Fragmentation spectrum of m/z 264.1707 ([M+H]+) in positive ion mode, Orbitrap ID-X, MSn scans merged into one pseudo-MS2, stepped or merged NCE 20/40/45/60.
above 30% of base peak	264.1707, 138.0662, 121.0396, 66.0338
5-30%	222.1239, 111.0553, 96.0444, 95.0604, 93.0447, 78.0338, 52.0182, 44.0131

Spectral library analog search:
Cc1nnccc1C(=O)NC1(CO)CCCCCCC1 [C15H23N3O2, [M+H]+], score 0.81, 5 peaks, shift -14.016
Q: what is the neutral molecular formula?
C14H21N3O2
Looking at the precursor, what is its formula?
C14H22N3O2+
The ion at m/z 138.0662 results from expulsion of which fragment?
C8H14O
What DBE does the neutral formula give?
6
Give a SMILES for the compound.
CC(C)Nc1ccc(C(=O)NC2(C)CCOC2)cn1
